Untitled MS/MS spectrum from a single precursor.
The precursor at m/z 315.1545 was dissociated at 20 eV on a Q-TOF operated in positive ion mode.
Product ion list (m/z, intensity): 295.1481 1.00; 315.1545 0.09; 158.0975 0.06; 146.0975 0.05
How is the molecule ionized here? [M+H]+
Neutral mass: 314.1464
Which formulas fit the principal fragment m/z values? 295.1481 C15H23N2O2S+
What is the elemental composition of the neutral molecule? C15H23FN2O2S
rdbe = 5
Groups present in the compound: sulfonamide; pyridine; piperidine
SMILES: CC(C)CS(=O)(=O)N1CCC(F)(Cc2ccccn2)CC1
Proposed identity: 2-{[4-fluoro-1-(2-methylpropanesulfonyl)piperidin-4-yl]methyl}pyridine
